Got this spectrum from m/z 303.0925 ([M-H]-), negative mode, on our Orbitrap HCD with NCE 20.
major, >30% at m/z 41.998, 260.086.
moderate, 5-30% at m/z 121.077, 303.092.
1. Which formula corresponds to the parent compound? C14H16N4O2S
2. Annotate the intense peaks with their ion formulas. 260.086 C13H14N3OS-, 121.077 C7H9N2-, 41.998 CNO-
3. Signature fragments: 41.998 = cyanate
4. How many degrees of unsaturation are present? 9
5. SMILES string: O=C(N)c1ccc(C(=O)N2CCC(c3ncc[nH]3)CC2)s1
